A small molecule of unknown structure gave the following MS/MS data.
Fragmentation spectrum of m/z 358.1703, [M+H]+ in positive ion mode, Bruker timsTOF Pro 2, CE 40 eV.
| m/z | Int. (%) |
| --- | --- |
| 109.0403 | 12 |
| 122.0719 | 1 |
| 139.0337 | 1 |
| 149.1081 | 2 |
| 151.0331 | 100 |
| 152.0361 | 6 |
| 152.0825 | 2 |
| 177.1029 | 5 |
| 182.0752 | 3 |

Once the [M+H]+ adduct is accounted for, M = 358.1703 - 1.0073 = 357.1630 Da.
Mass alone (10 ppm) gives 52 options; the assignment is C18H23N5OS, error +1.9 ppm, RDBE 10.
Annotated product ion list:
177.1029 C10H13N2O+, loss of C8H11N3S
151.0331 C7H7N2S+, loss of C11H17N3O
109.0403 C5H5N2O+, loss of C13H19N3S
Rough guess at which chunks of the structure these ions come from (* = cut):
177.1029 *C(=O)c1cc(C)n(C(C)C2CC2)n1
151.0331 *Cc1c(C)nc2sccn12
109.0403 *C(=O)c1cc(C)n(*)n1
All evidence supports C18H23N5OS with the connectivity Cc1nc2sccn2c1CN(C)C(=O)c1cc(C)n(C(C)C2CC2)n1.
